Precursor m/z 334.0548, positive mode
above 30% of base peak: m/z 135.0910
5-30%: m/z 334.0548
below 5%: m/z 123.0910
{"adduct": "[M+H]+", "neutral_mass": "333.0477", "formula": "C15H16BrN3O", "precursor_ion": "C15H17BrN3O+", "groups": "amide, benzene ring, pyrazole, aryl bromide", "smiles": "Cn1nc(CNC(=O)c2cccc(Br)c2)cc1C1CC1", "instrument": "Orbitrap ID-X", "collision_energy": "NCE 20%"}
